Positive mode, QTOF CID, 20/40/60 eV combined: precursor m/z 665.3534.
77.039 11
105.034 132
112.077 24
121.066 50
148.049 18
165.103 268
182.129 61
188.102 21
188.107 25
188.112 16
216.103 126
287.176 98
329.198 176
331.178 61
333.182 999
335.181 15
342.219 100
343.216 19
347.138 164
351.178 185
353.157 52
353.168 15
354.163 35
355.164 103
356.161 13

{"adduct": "[2M+H]+", "formula": "C18H24N2O4", "precursor_ion": "C36H49N4O8+", "fragments": "333.182 C18H25N2O4+, 287.176 C17H23N2O2+, 216.103 C13H14NO2+, 165.103 C9H13N2O+, 105.034 C7H5O+", "smiles": "CC(C)C(NC(=O)C1CCN(C(=O)c2ccccc2)CC1)C(=O)O"}
